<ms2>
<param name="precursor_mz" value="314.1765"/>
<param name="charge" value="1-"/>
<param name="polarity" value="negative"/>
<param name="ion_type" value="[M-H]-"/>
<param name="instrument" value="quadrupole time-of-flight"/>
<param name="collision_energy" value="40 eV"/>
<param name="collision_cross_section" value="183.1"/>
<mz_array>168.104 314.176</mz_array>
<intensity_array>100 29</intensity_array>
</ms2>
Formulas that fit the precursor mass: C19H25NO3 (+1.1 ppm), C14H26ClN5O (+3.8 ppm), C9H26FN7O2S (-4.7 ppm), C14H25F4NO2 (+5.2 ppm); 18 CHNOPSFCl formulas within 10 ppm. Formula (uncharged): C19H25NO3. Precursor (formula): C19H24NO3-. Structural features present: carboxylic acid, tertiary amine, benzene ring, pyrrolidine. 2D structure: O=C(O)C12CCCCC1CN(Cc1cccc3c1CCOC3)C2.
